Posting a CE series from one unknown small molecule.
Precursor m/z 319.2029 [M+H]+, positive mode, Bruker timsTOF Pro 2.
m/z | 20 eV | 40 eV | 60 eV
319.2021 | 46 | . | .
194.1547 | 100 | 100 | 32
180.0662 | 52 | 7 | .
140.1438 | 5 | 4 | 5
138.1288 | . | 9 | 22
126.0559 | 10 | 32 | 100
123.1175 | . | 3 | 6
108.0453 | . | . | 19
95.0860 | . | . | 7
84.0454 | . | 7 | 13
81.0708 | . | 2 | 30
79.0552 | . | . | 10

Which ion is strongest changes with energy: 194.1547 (C12H20NO+) at the low end, 126.0559 (C6H8NO2+) at the high end.
1. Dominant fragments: 194.1547 C12H20NO+; 180.0662 C9H10NO3+; 138.1288 C9H16N+; 126.0559 C6H8NO2+; 108.0453 C6H6NO+; 84.0454 C4H6NO+; 81.0708 C6H9+
2. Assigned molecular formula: C18H26N2O3
3. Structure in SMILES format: O=C(CCn1c(C)cc(O)cc1=O)N1CC(C)(C)C2CCCC21
